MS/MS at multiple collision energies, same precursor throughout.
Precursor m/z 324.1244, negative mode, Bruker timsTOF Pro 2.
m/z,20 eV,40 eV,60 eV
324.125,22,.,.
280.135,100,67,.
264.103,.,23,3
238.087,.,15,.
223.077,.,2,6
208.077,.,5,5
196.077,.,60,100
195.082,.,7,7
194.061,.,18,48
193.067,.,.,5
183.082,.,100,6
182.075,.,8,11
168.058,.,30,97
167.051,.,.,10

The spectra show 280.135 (C18H18NO2-) as the strongest signal at low energy, with 196.077 (C13H10NO-) taking its place at high energy.
Note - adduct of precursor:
[M-H]-
Elemental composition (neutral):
C19H19NO4
Predicted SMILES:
COc1cccc(-c2ccc(CNC(=O)C3(C(=O)O)CC3)cc2)c1
Assigned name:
1-[({3'-methoxy-[1,1'-biphenyl]-4-yl}methyl)carbamoyl]cyclopropane-1-carboxylic acid
